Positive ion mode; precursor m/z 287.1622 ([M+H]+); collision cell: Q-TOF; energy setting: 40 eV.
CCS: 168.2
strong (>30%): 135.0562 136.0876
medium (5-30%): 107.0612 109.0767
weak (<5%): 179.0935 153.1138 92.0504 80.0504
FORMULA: C14H18N6O
SMILES: Cc1nc2n(n1)CCCC2NC(=O)Nc1cnccc1C
